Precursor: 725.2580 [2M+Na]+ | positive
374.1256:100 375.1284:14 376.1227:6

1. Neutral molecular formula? C17H22ClN3O3
2. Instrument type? Bruker timsTOF Pro 2
3. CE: 40 eV
4. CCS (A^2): 251.5
